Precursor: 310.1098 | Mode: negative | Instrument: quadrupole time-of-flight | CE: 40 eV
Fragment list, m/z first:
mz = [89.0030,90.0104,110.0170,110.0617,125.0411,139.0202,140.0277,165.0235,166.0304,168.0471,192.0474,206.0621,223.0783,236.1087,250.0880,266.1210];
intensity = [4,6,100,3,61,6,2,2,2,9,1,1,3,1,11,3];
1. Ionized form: [M-H]-
2. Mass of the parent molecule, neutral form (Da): 311.1169
3. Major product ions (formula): 250.0880 C13H13FNO3-, 168.0471 C8H7FNO2-, 139.0202 C7H4FO2-, 125.0411 C7H6FO-, 110.0617 C6H8NO-, 110.0170 C6H3FO-, 90.0104 C6H2O-, 89.0030 C6HO-
4. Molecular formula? C15H18FNO5
5. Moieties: carboxylic acid, amide, methoxy, benzene ring, aryl fluoride
6. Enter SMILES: COc1cc(C(=O)NC(C(=O)O)C2CCOCC2)ccc1F
